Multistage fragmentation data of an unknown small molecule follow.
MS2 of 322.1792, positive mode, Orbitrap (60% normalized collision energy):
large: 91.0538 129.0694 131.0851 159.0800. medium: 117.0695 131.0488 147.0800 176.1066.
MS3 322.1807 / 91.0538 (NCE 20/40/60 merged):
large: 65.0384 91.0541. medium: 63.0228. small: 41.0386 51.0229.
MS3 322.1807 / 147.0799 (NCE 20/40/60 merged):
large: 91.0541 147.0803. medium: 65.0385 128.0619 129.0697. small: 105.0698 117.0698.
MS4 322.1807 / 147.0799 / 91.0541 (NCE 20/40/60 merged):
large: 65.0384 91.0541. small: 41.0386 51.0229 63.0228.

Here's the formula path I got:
C21H24NO2+, minus C14H17NO2 gives C7H7+
C21H24NO2+, minus C11H13NO gives C10H11O+, minus C3H4O gives C7H7+
Adduct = [M+H]+
Formula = C21H23NO2
Smiles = O=C(CCCc1ccccc1)NCCCc1cc2ccccc2o1
Name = N-(3-(benzofuran-2-yl)propyl)-4-phenylbutanamide
